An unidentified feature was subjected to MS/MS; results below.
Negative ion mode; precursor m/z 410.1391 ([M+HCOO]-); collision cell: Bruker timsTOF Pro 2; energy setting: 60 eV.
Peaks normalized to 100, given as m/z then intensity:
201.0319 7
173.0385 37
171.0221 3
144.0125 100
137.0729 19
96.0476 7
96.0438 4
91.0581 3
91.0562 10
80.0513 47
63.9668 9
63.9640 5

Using [M+HCOO]-, the arithmetic 410.1391 - 44.9982 gives 365.1409 Da for M.
79 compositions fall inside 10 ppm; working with C17H23N3O4S (-0.1 ppm; RDBE 8).
Here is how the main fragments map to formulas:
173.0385 C6H9N2O2S-, loss of C12H15NO4
171.0221 C6H7N2O2S-, loss of C12H17NO4
144.0125 C5H6NO2S-, loss of C13H18N2O4
137.0729 C7H9N2O-, loss of C11H15NO5S
91.0562 C7H7-, loss of C11H17N3O6S
80.0513 C5H6N-, loss of C13H18N2O6S
63.9640 O2S-, loss of C18H24N3O4
On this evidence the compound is 4-[(2-hydroxy-3-phenylpropyl)(methyl)sulfamoyl]-N,1-dimethyl-1H-pyrrole-2-carboxamide (C17H23N3O4S), SMILES CNC(=O)c1cc(S(=O)(=O)N(C)CC(O)Cc2ccccc2)cn1C.
